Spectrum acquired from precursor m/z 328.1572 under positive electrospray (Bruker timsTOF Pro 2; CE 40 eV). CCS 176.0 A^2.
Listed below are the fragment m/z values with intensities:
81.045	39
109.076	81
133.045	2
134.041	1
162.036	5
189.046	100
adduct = [M+H]+
neutral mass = 327.1495
precursor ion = C17H19FN5O+
fragments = 189.046 C10H6FN2O+, 109.076 C6H9N2+, 81.045 C4H5N2+
formula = C17H18FN5O
rdbe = 11
groups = amide; benzene ring; pyrazole; aryl fluoride
smiles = CCn1cc(CN(C)C(=O)c2c[nH]nc2-c2ccccc2F)cn1
name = N-[(1-ethyl-1H-pyrazol-4-yl)methyl]-3-(2-fluorophenyl)-N-methyl-1H-pyrazole-4-carboxamide
